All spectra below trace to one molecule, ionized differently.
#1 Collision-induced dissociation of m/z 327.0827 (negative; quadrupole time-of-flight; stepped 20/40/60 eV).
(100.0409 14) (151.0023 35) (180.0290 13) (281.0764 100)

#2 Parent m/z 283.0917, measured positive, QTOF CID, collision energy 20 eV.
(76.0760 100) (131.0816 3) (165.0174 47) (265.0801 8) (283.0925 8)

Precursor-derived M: 282.0845 from 327.0827 as [M+HCOO]-; 282.0844 from 283.0917 as [M+H]+.
Question: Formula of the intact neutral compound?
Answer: C13H15FN2O2S
Question: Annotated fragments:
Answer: from the [M+H]+ precursor, 265.0801 C13H14FN2OS+, 165.0174 C9H6FS+, 76.0760 C3H10NO+
Question: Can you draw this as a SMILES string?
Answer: CC(O)CNC(=O)NCc1cc2cc(F)ccc2s1
